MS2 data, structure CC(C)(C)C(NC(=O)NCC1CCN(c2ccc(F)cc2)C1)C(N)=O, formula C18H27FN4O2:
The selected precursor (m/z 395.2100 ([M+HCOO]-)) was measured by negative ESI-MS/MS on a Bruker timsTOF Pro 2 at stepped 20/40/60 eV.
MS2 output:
129.1036 98
155.0819 9
349.2043 100
395.2099 12
